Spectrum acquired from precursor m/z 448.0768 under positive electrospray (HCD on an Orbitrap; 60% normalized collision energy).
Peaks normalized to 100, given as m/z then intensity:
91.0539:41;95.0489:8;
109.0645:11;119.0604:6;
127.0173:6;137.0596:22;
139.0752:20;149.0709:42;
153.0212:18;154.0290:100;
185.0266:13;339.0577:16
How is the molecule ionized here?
[M+NH4]+
Exact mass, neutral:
430.0424
Parent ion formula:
C17H23ClN3O5S2+
Mass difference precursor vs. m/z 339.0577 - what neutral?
C2H7NO2S
Formula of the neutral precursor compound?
C17H19ClN2O5S2
Substructures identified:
methoxy, aniline nitrogen, sulfonamide, benzene ring, aryl chloride
Annotated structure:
COc1ccc(S(=O)(=O)Nc2ccc(Cl)c(N3CCCS3(=O)=O)c2)cc1C
